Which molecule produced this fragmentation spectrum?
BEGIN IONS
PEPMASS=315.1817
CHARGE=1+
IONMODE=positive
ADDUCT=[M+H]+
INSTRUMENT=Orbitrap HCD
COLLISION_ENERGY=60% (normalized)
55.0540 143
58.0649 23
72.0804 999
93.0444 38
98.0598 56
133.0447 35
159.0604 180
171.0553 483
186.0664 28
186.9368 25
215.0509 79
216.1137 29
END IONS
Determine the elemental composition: C17H22N4O2. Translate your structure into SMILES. CN(C)C(=O)Cn1ccc2cc(NC(=O)N3CCCC3)ccc21.
